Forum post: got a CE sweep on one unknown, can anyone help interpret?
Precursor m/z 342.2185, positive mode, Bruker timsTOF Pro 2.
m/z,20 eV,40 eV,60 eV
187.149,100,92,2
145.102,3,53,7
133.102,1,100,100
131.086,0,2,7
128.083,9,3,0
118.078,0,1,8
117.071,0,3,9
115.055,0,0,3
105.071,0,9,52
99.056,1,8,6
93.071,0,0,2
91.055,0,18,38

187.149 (C14H19+) is most intense at low collision energy but is overtaken by 133.102 (C10H13+) at high collision energy.
1. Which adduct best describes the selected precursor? [M+H]+
2. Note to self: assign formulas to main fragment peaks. 187.149 C14H19+; 145.102 C11H13+; 133.102 C10H13+; 105.071 C8H9+; 91.055 C7H7+
3. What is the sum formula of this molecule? C20H27N3O2
4. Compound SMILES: CCc1nnc(CNC(=O)C2(c3ccc(C(C)C)cc3)CCCC2)o1
